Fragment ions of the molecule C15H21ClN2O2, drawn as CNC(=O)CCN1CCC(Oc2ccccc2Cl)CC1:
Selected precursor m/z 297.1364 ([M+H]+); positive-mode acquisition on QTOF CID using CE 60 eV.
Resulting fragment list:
146.0730 = 37; 145.0659 = 38 <C10H9O+>; 141.0112 = 36 <C7H6ClO+>; 131.0499 = 73 <C9H7O+>; 127.0554 = 7 <C10H7+>; 125.0160 = 74 <C7H6Cl+>; 117.0706 = 16 <C9H9+>; 115.0556 = 18 <C9H7+>; 113.0160 = 16 <C6H6Cl+>; 111.0005 = 35 <C6H4Cl+>; 97.0890 = 48 <C6H11N+>; 96.0816 = 100 <C6H10N+>; 91.0549 = 7 <C7H7+>; 82.0656 = 64 <C5H8N+>; 80.0497 = 9 <C5H6N+>; 77.0388 = 23 <C6H5+>; 69.0573 = 11 <C4H7N+>; 68.0499 = 15 <C4H6N+>
CCS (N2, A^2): 169.1
